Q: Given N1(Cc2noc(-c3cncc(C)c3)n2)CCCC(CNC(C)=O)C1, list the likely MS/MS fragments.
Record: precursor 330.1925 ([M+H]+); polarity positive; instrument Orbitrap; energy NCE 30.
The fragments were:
strong (>30%): 169.134 [C9H17N2O+] 58.065 [C3H8N+]
medium (5-30%): 110.096 [C7H12N+]
weak (<5%): 137.071 [C7H9N2O+]
